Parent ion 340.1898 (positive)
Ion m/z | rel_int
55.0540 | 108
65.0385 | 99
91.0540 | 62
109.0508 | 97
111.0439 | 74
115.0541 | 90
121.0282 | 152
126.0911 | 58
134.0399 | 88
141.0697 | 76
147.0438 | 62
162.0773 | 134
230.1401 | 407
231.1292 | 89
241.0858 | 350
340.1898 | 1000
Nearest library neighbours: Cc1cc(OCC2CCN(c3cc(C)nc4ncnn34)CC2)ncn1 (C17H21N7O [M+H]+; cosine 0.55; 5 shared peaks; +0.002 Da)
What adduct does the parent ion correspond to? [M+H]+
What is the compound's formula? C21H25NO3
Functional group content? amide, benzene ring, piperidine
Please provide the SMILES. CC1CCN(C(=O)c2cccc(OCCOc3ccccc3)c2)CC1
Which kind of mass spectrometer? Orbitrap ID-X, MSn scans merged into one pseudo-MS2
CE: merged NCE 20/30/40/45/60
